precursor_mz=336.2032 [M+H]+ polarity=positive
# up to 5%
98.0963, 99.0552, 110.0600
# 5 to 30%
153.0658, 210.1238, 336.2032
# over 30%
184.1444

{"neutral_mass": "335.1957", "formula": "C16H25N5O3", "smiles": "CCc1nc(CNC(=O)N2CCC(CN3CCNC3=O)CC2)co1", "instrument": "Orbitrap ID-X", "collision_energy": "NCE 20"}
